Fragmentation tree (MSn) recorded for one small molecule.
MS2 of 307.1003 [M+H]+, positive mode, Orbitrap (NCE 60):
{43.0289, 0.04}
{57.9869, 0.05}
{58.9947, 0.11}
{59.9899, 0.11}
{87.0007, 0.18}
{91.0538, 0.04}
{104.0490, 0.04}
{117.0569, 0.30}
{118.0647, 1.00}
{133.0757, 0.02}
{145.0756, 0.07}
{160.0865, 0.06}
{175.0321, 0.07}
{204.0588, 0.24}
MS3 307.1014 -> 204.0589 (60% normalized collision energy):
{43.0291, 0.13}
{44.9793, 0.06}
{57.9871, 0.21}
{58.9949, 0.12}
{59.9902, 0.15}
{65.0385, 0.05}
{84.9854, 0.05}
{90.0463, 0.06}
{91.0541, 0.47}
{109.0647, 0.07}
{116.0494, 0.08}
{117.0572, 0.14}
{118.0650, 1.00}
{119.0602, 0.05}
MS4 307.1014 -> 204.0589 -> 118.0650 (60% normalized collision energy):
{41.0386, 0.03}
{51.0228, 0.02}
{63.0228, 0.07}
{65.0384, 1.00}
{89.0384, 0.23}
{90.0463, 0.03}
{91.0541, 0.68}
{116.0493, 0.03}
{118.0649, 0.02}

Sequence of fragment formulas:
C17H15N4S+ -(C7H5N)-> C10H10N3S+ -(C2H2N2S)-> C8H8N+
1. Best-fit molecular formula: C17H14N4S
2. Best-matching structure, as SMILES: Cc1cccc(-c2nc3n(n2)N=C(c2ccccc2)CS3)c1
